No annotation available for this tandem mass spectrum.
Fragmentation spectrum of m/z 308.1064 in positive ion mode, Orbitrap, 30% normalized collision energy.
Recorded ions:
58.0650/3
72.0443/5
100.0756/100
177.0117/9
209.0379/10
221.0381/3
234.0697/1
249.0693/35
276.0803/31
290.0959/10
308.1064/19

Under [M+H]+, neutral M equals 308.1064 - 1.0073 = 307.0991 Da.
formula_candidates=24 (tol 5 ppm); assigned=C14H17N3O3S; error=+0.2 ppm; rdbe=8
Top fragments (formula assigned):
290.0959 C14H16N3O2S+, loss of water (H2O)
276.0803 C13H14N3O2S+, loss of methanol (CH4O)
249.0693 C12H13N2O2S+, loss of C2H5NO
221.0381 C10H9N2O2S+, loss of C4H9NO
209.0379 C9H9N2O2S+, loss of C5H9NO
177.0117 C8H5N2OS+, loss of C6H13NO2
100.0756 C5H10NO+, loss of C9H8N2O2S
72.0443 C3H6NO+, loss of C11H12N2O2S
Which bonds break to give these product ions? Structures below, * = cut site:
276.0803 *C(=O)c1cnc(NCCCNC(C)=O)c2ccsc12
249.0693 *CCCNc1ncc(C(=O)OC)c2sccc12
221.0381 *CNc1ncc(C(=O)OC)c2sccc12
209.0379 *Nc1ncc(C(=O)OC)c2sccc12
Best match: COC(=O)c1cnc(NCCCNC(C)=O)c2ccsc12 [C14H17N3O3S]
